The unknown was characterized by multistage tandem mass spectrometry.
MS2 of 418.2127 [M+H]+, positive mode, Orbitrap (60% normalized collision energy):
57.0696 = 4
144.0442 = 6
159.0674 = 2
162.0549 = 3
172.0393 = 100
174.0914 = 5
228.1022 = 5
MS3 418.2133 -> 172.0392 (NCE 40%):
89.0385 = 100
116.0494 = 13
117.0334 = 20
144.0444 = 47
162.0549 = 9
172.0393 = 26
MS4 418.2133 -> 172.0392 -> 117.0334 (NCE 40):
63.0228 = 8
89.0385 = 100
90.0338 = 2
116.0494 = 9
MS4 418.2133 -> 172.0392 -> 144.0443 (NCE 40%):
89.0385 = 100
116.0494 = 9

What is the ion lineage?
C25H28N3O3+ -(C15H22N2O)-> C10H6NO2+ -(C2HNO)-> C8H5O+
C25H28N3O3+ -(C15H22N2O)-> C10H6NO2+ -(CO)-> C9H6NO+
- Give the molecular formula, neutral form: C25H27N3O3
- Give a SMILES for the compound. COc1ccc2[nH]cc(CCNC(=O)c3cn(CC(C)C)c(=O)c4ccccc34)c2c1
